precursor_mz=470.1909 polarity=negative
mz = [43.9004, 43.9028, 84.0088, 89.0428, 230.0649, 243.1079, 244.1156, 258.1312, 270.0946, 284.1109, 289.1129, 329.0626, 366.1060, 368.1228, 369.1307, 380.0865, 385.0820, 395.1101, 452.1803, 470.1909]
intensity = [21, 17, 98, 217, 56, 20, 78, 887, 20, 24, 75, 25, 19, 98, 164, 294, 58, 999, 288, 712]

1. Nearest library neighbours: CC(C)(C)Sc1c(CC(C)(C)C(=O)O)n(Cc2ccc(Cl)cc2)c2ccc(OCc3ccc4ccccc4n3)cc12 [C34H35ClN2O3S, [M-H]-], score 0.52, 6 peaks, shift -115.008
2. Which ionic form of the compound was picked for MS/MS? [M-H]-
3. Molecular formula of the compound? C27H34ClNO2S
4. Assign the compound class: Organoheterocyclic compounds > Indoles and derivatives > N-alkylindoles
5. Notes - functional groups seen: carboxylic acid, thioether, benzene ring, indole, aryl chloride
6. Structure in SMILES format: CC(C)c1ccc2c(c1)c(SC(C)(C)C)c(CC(C)(C)C(=O)O)n2Cc1ccc(Cl)cc1
7. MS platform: Orbitrap ID-X
8. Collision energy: NCE 30
